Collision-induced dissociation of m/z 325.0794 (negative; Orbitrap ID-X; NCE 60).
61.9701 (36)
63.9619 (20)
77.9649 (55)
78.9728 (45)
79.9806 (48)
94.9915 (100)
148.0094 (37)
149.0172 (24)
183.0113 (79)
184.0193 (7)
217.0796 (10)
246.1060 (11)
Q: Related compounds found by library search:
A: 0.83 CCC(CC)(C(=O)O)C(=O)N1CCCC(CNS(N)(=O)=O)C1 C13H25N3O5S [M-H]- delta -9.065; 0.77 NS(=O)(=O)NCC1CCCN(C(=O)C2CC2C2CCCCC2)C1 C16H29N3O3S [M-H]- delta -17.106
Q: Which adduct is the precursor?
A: [M-H]-
Q: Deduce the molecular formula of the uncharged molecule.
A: C13H18N4O2S2
Q: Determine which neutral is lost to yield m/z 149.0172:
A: C6H12N2O2S
Q: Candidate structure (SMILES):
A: O=S(N)(=O)NCC1CCCN(c2nc3ccccc3s2)C1
